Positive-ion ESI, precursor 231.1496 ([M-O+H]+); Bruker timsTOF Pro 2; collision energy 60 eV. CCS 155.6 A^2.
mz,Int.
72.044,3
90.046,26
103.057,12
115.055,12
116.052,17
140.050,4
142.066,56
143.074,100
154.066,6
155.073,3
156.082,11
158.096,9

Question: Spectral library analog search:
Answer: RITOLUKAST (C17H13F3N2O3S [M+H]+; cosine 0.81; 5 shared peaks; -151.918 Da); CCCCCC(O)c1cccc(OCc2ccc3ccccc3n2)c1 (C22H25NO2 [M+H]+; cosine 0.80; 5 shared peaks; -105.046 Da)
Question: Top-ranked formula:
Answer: C14H18N2O2
Question: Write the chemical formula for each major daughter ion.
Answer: 158.096 C11H12N+, 156.082 C11H10N+, 154.066 C11H8N+, 143.074 C10H9N+, 142.066 C10H8N+, 116.052 C8H6N+, 115.055 C9H7+, 90.046 C7H6+
Question: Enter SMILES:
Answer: CCCN1C(=O)CC(c2ccc(C)cc2)NC1=O
Question: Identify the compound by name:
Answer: 6-(4-methylphenyl)-3-propyl-1,3-diazinane-2,4-dione
